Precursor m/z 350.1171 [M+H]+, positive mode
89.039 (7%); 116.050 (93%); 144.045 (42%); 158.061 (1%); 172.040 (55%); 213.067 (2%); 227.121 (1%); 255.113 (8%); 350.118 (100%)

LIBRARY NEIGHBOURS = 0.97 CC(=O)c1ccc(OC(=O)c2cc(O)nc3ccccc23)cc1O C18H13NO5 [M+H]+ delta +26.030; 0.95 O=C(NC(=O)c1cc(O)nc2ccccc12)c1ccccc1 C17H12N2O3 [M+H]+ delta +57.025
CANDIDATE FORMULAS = C16H19N3O4S (+0.6 ppm), C12H22ClF2NO6 (-1.6 ppm), C10H25Cl2N5O2S (-2.2 ppm), C16H20ClN5S (-8.5 ppm), C10H19ClF3N5O3 (-8.7 ppm); 83 CHNOPSFCl formulas within 10 ppm
FORMULA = C16H19N3O4S
FRAGMENTS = 172.040 C10H6NO2+; 144.045 C9H6NO+; 116.050 C8H6N+
RDBE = 9
SMILES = CS(=O)(=O)NC1CCCN(C(=O)c2cc(O)nc3ccccc23)C1
INSTRUMENT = Bruker timsTOF Pro 2
COLLISION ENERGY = 20/40/60 eV combined
CCS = 172.5
